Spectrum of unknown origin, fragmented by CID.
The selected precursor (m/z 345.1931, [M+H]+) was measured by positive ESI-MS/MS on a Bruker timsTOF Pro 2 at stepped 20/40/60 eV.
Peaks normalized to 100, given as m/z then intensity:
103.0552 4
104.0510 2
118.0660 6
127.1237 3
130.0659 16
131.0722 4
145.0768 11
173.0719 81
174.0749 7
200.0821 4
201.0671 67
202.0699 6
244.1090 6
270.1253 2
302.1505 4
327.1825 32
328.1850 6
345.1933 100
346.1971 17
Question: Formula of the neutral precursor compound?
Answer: C18H24N4O3
Question: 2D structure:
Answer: Cc1c[nH]c(=O)n1-c1cccc(C(=O)N2CCN(CC(C)O)CC2)c1
